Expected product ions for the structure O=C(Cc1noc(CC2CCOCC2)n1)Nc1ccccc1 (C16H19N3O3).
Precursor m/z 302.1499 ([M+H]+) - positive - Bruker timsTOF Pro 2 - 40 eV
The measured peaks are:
77.0389 ... 13.8% [C6H5+]
83.0496 ... 88.7% [C5H7O+]
94.0659 ... 100.0% [C6H8N+]
104.0500 ... 9.3% [C7H6N+]
131.0606 ... 12.4% [C8H7N2+]
132.0451 ... 10.2% [C8H6NO+]
176.0827 ... 20.8% [C9H10N3O+]
284.1409 ... 9.6% [C16H18N3O2+]
Collision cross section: 177.0
